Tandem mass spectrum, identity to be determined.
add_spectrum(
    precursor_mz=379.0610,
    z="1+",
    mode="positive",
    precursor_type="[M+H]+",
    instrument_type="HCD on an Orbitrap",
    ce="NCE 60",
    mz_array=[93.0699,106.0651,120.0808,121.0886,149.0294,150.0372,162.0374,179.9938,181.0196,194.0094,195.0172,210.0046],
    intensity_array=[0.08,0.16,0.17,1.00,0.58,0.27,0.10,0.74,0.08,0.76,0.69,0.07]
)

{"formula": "C17H18N2O2S3", "groups": "aniline nitrogen; sulfonamide; benzene ring; thiophene; thiazole", "smiles": "Cc1cc(C)cc(NS(=O)(=O)c2cc(-c3nc(C)cs3)sc2C)c1"}
